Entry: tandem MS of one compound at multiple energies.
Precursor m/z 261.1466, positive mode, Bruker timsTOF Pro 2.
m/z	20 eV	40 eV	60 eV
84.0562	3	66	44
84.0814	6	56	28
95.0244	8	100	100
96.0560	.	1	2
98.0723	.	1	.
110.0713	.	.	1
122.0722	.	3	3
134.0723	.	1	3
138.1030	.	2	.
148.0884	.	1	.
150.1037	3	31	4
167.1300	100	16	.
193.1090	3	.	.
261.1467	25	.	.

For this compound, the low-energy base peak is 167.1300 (C8H15N4+) and the high-energy base peak is 95.0244 (C4H3N2O+).
{"adduct": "[M+H]+", "formula": "C12H16N6O", "smiles": "Cc1nc(C2CCCCN2C(=O)c2cn[nH]c2)n[nH]1"}
